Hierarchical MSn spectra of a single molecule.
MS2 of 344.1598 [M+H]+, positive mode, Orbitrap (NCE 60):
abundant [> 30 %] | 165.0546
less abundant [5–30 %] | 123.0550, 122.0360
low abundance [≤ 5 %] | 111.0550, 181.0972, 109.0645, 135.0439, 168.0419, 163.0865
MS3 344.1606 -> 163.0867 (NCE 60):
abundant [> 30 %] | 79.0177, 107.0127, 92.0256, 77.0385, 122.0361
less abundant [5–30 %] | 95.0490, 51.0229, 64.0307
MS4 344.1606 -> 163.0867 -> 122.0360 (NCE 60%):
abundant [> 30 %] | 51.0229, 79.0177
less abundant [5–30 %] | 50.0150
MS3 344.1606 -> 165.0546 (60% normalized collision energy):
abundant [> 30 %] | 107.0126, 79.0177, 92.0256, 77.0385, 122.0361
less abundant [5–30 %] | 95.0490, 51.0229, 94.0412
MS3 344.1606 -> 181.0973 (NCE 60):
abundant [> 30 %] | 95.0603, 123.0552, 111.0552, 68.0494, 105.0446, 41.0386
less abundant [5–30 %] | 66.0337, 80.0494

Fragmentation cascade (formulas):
C18H22N3O4+ -(C9H11NO3)-> C9H11N2O+
C18H22N3O4+ -(C9H13N3O)-> C9H9O3+
1. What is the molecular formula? C18H21N3O4
2. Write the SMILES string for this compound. COc1ccc(C(=O)N2CC(Cn3nc(C)ccc3=O)C2)c(OC)c1
